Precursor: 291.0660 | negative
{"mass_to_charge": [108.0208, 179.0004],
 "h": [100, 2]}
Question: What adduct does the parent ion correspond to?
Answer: [M-H]-
Question: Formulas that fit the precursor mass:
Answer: C13H13ClN4O2 (+2.0 ppm), C7H17FN2O7S (-2.6 ppm), C11H17O7P (+7.1 ppm); 58 CHNOPSFCl formulas within 10 ppm
Question: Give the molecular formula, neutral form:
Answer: C13H13ClN4O2
Question: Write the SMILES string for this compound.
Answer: NC(=O)CCn1ccc(NC(=O)c2cccc(Cl)c2)n1
Question: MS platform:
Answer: Bruker timsTOF Pro 2
Question: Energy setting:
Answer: 60 eV
Question: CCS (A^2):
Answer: 169.4
